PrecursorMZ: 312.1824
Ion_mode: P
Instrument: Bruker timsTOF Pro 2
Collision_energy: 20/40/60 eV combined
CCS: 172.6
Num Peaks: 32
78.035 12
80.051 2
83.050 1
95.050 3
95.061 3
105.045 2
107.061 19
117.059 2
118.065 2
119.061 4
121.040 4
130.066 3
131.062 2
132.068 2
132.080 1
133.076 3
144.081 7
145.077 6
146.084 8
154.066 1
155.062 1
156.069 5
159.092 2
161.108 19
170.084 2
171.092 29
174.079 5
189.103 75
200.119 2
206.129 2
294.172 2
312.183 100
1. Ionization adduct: [M+H]+
2. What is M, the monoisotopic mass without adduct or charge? 311.1746
3. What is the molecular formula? C17H21N5O
4. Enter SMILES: N1(c2ccccn2)CC(C)C(C(=O)NCCc2cnccn2)C1
5. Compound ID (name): (3S,4S)-4-methyl-N-[2-(pyrazin-2-yl)ethyl]-1-(pyridin-2-yl)pyrrolidine-3-carboxamide
